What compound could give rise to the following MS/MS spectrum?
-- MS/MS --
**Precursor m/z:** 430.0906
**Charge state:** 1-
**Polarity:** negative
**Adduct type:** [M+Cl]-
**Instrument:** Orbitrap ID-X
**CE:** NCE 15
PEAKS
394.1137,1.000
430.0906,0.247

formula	C20H18FN5OS
smiles	Cn1nc(-c2ccc(F)cc2)cc1C(=O)NCCn1ccc(-c2ccsc2)n1
